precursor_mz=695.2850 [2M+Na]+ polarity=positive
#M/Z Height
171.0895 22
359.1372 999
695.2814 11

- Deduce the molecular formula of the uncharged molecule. C20H20N2O3
- Interpreted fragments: 359.1372 C20H20N2NaO3+
- Functional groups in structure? amide, methoxy, benzene ring, pyridine, furan
- Tentative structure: COc1ccc2c(CC(=O)N(Cc3cccnc3)C3CC3)coc2c1
- Identify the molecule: N-cyclopropyl-2-(6-methoxy-1-benzofuran-3-yl)-N-[(pyridin-3-yl)methyl]acetamide
- MS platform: Bruker timsTOF Pro 2
- Collision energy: stepped 20/40/60 eV
- CCS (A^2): 244.7
